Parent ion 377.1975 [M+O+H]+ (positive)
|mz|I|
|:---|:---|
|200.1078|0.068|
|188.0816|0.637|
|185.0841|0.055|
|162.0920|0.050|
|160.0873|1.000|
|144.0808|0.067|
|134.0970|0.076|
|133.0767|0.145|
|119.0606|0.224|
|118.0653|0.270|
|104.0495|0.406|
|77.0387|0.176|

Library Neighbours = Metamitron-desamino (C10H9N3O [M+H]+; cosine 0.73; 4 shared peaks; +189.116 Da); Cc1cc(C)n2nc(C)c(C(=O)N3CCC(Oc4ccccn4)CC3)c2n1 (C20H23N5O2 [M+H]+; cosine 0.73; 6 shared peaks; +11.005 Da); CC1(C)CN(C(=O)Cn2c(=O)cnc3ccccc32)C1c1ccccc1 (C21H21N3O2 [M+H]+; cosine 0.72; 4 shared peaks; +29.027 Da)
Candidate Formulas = C22H24N4O (+0.8 ppm), C22H32S2 (+2.1 ppm), C9H29ClN10OS (+5.0 ppm), C14H25FN6O4 (+8.8 ppm); 51 CHNOPSFCl formulas within 10 ppm
Formula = C22H24N4O
Diagnostic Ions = 77.0387 = phenyl
Smiles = CCc1cccc2c1N(C(=O)Cc1nnc(-c3ccccc3)n1C)CCC2
Name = 1-(8-ethyl-1,2,3,4-tetrahydroquinolin-1-yl)-2-(4-methyl-5-phenyl-4H-1,2,4-triazol-3-yl)ethan-1-one
Instrument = Bruker timsTOF Pro 2
Collision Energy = 60 eV
Ccs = 187.4
